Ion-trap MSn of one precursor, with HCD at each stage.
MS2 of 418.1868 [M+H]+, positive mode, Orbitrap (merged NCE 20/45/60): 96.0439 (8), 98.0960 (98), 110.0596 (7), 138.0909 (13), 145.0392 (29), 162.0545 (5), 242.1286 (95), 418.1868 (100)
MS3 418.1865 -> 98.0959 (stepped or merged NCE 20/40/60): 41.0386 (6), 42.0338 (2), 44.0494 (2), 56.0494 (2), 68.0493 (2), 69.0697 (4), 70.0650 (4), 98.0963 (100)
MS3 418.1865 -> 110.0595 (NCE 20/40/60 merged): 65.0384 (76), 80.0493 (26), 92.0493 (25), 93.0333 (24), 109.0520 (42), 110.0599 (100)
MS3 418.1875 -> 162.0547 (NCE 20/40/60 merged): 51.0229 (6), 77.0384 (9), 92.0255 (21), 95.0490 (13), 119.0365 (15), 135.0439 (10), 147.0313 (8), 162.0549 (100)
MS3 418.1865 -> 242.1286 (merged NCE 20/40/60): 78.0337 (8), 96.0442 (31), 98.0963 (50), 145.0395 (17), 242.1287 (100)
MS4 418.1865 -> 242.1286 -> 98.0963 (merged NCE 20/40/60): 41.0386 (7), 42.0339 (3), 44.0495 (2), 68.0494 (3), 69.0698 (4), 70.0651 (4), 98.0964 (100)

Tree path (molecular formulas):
C23H24N5O3+ -(C17H12N4O3)-> C6H12N+
C23H24N5O3+ -(C9H8N2O2)-> C14H16N3O+ -(C8H4N2O)-> C6H12N+
{"formula": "C23H23N5O3", "smiles": "COc1ccc2c(=O)n(CC3CCN(c4cc(=O)n5ccccc5n4)CC3)cnc2c1"}
